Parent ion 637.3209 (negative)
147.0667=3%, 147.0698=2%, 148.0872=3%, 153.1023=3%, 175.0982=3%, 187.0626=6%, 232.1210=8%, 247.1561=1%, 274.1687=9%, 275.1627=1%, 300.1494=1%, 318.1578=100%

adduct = [2M-H]-
neutral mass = 319.1644
formula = C15H21N5O3
smiles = CCn1cc(-c2nn(C)cc2C(=O)N(CCC)CC(=O)O)cn1
instrument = Bruker timsTOF Pro 2
collision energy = 20/40/60 eV combined
ccs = 261.4
